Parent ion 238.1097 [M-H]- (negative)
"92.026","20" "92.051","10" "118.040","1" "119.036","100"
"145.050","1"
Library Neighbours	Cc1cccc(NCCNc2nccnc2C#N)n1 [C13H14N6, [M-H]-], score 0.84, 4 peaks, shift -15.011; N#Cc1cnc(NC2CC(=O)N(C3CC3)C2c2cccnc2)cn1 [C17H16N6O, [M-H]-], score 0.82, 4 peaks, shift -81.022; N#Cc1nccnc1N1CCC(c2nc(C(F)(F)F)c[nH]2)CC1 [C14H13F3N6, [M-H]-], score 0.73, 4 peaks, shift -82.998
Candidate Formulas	C13H13N5 (-0.5 ppm), C12H17NO4 (+5.1 ppm), C10H14FN5O (-5.3 ppm), C6H18N5O3P (+9.4 ppm); 10 CHNOPSFCl formulas within 10 ppm
Formula	C13H13N5
Fragments	119.036 C5H3N4-; 92.051 C6H6N-; 92.026 C4H2N3-
Groups	aniline nitrogen; nitrile; benzene ring
Smiles	N#Cc1nccnc1NCCNc1ccccc1
Instrument	Bruker timsTOF Pro 2
Collision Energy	40 eV
Ccs	156.2
